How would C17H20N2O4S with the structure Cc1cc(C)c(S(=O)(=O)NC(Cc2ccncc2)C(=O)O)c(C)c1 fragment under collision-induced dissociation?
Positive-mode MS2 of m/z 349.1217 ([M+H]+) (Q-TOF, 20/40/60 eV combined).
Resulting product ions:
91.055,52[C7H7+] 93.058,152[C6H7N+] 94.066,137[C6H8N+] 104.051,160[C7H6N+] 119.086,217[C9H11+] 121.077,58[C7H9N2+] 150.056,611[C8H8NO2+] 349.123,999[C17H21N2O4S+]
